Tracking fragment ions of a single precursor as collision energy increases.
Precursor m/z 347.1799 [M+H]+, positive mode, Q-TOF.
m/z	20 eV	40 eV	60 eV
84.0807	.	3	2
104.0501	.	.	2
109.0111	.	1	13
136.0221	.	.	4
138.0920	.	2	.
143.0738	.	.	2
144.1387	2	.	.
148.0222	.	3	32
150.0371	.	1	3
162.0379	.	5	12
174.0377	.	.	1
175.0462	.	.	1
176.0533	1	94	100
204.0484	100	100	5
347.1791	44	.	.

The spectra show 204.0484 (C11H10NOS+) as the strongest signal at low energy, with 176.0533 (C10H10NS+) taking its place at high energy.
fragments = 204.0484 C11H10NOS+; 176.0533 C10H10NS+; 162.0379 C9H8NS+; 148.0222 C8H6NS+
formula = C19H26N2O2S
smiles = CC(C)OC1CCN(C(=O)CCCc2nc3ccccc3s2)CC1
name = 4-(1,3-benzothiazol-2-yl)-1-[4-(propan-2-yloxy)piperidin-1-yl]butan-1-one
